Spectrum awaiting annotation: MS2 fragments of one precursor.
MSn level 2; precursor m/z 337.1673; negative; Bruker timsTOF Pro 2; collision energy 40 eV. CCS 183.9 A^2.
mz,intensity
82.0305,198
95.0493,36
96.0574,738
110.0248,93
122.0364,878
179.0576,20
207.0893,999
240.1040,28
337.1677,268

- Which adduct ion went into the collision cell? [M-H]-
- Formula: C19H22N4O2
- Write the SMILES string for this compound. Cc1cnn(C2CCCc3ccccc32)c1NC(=O)C1CCC(=O)N1
